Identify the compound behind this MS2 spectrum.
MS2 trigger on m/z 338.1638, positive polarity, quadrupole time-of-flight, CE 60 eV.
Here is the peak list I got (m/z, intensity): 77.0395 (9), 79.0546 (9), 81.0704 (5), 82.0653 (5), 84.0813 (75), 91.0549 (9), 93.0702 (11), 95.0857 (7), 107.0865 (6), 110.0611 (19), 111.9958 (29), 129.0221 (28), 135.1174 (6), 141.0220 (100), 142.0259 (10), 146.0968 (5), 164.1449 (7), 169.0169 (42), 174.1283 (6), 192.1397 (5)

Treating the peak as [M+H]+ leaves a neutral of 338.1638 - 1.0073 = 337.1565 Da.
Taking C17H24ClN3O2 from the 39 candidates at 10 ppm (+2.4 ppm error, RDBE 7).
Sub-formulas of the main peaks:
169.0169 C7H6ClN2O+, loss of C10H19NO
141.0220 C6H6ClN2+, loss of C11H19NO2
129.0221 C5H6ClN2+, loss of C12H19NO2
111.9958 C5H3ClN+, loss of C12H22N2O2
110.0611 C6H8NO+, loss of C11H17ClN2O
93.0702 C7H9+, loss of C10H16ClN3O2
91.0549 C7H7+, loss of C10H18ClN3O2
84.0813 C5H10N+, loss of C12H15ClN2O2
79.0546 C6H7+, loss of C11H18ClN3O2
Substructure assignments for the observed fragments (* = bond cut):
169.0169 *CC(=O)Nc1ccc(Cl)cn1
129.0221 *Nc1ccc(Cl)cn1
111.9958 *c1ccc(Cl)cn1
110.0611 *C(=O)CN1CCCC1*
Compound: O=C(CN1CCCC1C1CCCCC1O)Nc1ccc(Cl)cn1; Formula: C17H24ClN3O2
Closely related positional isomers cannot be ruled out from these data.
